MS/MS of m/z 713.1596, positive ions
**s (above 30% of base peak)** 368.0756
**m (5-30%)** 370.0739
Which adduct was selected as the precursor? [2M+Na]+
Formula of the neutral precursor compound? C15H15ClF3N3O
MS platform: Bruker timsTOF Pro 2
Which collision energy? 60 eV
CCS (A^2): 257.6
